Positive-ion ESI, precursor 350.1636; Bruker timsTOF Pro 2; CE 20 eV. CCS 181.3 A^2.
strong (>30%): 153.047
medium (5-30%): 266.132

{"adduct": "[M+H]+", "formula": "C18H24ClN3O2", "smiles": "Cc1noc(C(NCc2c(C)cc(Cl)cc2C)C2CCOCC2)n1"}
